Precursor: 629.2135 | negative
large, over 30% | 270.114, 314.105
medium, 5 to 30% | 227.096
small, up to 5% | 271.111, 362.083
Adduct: [2M-H]-
Formula: C17H17NO5
Fragments: 314.105 C17H16NO5-, 270.114 C16H16NO3-
Smiles: COc1ccc2c(c1)CCCCN2C(=O)c1cc(C(=O)O)co1
Instrument: Bruker timsTOF Pro 2
Collision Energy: 40 eV
Ccs: 236.0
